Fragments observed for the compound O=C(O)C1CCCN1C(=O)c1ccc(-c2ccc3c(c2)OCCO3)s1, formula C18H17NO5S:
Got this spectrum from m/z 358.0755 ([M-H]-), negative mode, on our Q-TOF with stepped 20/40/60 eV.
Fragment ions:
strong (>30%): 217.0333 314.0852 358.0743
medium (5-30%): 189.0010
weak (<5%): 129.0335 161.0050 257.0642
